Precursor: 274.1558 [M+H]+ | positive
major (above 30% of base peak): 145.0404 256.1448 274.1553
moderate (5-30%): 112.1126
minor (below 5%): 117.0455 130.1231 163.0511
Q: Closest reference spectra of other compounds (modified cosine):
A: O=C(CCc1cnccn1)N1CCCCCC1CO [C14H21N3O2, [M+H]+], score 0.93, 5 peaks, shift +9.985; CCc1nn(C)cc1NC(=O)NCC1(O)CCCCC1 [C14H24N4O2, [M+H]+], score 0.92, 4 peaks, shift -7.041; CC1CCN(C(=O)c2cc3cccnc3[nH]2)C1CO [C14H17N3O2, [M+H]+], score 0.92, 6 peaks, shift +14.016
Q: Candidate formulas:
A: C15H19N3O2 (+2.9 ppm), C14H24ClNO2 (-3.8 ppm), C8H16FN9O (+8.6 ppm); 13 CHNOPSFCl formulas within 10 ppm
Q: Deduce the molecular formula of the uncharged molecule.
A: C15H19N3O2
Q: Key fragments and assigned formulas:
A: 256.1448 C15H18N3O+, 145.0404 C8H5N2O+, 112.1126 C7H14N+
Q: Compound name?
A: 3-ethyl-1-{1H-pyrrolo[2,3-b]pyridine-2-carbonyl}piperidin-3-ol
Q: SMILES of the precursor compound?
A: CCC1(O)CCCN(C(=O)c2cc3cccnc3[nH]2)C1
Q: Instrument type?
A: Bruker timsTOF Pro 2
Q: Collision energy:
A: 20 eV
Q: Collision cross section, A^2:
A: 165.1
